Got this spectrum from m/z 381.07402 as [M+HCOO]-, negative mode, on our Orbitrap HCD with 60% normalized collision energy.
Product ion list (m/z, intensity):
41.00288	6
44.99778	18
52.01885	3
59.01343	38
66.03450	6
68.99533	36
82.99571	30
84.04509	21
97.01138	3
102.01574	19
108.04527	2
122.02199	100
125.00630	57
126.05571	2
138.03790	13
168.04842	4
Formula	C13H15F3N2O3S
Smiles	O=C(CC(=O)N1CCOC(c2cccs2)C1)NCC(F)(F)F
